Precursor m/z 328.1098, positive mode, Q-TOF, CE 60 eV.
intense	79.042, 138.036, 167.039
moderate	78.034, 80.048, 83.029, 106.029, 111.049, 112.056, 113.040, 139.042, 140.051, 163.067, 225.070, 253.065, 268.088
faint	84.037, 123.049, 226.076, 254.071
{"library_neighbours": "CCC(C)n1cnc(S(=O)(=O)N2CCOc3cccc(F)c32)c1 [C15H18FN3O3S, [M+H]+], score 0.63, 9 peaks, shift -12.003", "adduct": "[M+H]+", "formula": "C17H14FN3O3", "groups": "amide, methoxy, benzene ring, pyridine, aryl fluoride", "smiles": "COc1cc(F)ccc1N(C)C(=O)c1cc(-c2cccnc2)on1"}
